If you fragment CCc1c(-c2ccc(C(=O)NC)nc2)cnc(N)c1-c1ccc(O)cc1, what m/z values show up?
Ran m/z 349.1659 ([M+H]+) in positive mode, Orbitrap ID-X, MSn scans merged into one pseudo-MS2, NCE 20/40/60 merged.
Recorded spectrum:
259.086/126
260.094/222
273.102/331
275.118/131
276.113/253
292.145/147
333.135/327
349.166/1000
